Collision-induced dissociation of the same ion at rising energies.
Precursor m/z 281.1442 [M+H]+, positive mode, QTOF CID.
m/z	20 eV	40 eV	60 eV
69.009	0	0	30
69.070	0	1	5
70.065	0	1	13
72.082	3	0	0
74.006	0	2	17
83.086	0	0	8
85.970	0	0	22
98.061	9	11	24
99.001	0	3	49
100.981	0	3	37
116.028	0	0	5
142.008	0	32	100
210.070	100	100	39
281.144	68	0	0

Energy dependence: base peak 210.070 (C9H12N3OS+) at low CE -> 142.008 (C4H4N3OS+) at high CE.
1. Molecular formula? C13H20N4OS
2. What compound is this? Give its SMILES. C=CCN(C)C(=O)Nc1nnc(CC2CCCC2)s1
